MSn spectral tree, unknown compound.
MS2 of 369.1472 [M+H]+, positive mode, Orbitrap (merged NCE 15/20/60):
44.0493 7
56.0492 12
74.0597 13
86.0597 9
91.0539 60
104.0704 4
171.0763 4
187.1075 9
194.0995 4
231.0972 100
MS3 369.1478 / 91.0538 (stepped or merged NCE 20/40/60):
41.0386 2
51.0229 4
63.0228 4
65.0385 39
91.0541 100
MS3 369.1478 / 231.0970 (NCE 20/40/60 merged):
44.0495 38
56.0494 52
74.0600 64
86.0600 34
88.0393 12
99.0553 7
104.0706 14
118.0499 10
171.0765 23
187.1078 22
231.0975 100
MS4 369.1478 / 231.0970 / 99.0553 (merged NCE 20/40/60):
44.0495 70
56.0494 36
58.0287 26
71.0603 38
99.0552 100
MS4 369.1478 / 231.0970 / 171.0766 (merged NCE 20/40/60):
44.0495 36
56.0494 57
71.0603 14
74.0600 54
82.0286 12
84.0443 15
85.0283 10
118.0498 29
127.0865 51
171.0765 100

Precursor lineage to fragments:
C17H25N2O5S+, minus C10H18N2O5S gives C7H7+
C17H25N2O5S+, minus C8H10S gives C9H15N2O5+, minus C2H4O2 gives C7H11N2O3+
- What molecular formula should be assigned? C17H24N2O5S
- Translate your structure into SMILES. COC(=O)C(C)NC(=O)C(CCSC)NC(=O)OCc1ccccc1
